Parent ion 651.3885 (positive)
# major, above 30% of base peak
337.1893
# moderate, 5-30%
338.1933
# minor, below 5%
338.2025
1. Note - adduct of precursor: [2M+Na]+
2. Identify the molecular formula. C19H26N2O2
3. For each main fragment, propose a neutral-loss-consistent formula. 337.1893 C19H26N2NaO2+
4. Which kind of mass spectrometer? Bruker timsTOF Pro 2
5. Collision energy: 20 eV
6. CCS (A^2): 237.6
